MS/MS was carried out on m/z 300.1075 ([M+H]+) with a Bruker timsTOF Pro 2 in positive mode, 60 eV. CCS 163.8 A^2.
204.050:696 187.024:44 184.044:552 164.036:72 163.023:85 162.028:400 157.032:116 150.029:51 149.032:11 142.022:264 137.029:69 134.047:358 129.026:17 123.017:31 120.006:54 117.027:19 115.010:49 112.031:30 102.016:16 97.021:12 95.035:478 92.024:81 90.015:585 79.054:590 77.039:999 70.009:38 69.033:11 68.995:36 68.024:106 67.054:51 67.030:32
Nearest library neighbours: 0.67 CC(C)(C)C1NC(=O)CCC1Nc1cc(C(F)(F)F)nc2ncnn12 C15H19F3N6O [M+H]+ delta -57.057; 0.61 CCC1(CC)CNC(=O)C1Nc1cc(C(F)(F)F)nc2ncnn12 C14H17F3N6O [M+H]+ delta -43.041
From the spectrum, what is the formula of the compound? C12H12F3N5O
Give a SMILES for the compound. OCC1C=CC(Nc2cc(C(F)(F)F)nc3ncnn23)C1
